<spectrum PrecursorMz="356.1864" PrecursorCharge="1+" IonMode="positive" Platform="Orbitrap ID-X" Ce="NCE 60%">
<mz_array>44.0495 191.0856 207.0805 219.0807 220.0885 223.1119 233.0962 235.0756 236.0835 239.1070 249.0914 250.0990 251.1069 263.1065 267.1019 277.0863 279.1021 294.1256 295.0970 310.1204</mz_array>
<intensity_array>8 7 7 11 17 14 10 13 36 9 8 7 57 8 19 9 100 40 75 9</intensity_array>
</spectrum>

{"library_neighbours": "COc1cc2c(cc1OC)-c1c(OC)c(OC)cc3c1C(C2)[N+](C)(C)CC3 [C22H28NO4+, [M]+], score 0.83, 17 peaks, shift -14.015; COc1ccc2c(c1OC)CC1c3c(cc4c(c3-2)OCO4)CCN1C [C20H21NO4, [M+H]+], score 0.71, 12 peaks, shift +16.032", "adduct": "[M+H]+", "formula": "C21H25NO4", "precursor_ion": "C21H26NO4+", "class": "Aporphines", "groups": "methoxy, tertiary amine, benzene ring", "smiles": "c12c3cc(OC)c(OC)c1-c1cc(OC)c(OC)cc1CC2N(C)CC3", "name": "Glaucine", "reported_from": "Glaucium flavum, Berberis integerrima, among others"}
